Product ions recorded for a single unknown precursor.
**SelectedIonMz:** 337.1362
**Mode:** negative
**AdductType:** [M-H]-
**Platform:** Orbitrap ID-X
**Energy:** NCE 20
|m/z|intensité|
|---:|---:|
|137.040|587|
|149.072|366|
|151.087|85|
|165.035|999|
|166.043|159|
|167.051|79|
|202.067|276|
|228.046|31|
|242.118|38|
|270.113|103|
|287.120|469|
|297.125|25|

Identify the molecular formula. C17H20F2N2O3. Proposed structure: CC(C)N1C(=O)CCC1C(=O)NC1(c2c(F)cccc2F)COC1.
